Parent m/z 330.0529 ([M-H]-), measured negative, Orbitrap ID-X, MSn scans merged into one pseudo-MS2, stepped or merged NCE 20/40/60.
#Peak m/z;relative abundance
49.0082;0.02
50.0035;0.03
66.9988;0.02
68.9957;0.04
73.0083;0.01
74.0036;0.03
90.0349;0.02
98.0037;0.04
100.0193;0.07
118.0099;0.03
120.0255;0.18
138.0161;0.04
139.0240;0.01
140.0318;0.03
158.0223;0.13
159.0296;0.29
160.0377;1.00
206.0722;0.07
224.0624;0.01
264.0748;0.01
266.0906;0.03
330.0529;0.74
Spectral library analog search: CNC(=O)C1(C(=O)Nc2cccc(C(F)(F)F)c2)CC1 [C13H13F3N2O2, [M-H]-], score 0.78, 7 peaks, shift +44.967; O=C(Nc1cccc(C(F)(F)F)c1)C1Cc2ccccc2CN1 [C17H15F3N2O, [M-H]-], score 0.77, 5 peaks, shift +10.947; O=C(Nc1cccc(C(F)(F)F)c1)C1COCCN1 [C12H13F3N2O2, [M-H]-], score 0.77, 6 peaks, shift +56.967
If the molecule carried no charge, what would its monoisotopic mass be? 331.0602
Neutral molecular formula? C13H12F3N3O2S
PRECURSOR_FORMULA: C13H11F3N3O2S-
Structure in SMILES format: C(F)(F)(F)c1cccc(NS(=O)(=O)c2ccc(N)c(N)c2)c1
